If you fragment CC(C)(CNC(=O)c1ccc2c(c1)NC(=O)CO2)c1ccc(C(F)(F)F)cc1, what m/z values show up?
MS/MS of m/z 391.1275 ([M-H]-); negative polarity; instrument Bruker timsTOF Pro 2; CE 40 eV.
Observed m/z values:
120.046 0.12, 175.051 0.50, 203.048 0.73, 363.132 1.00, 391.122 0.14
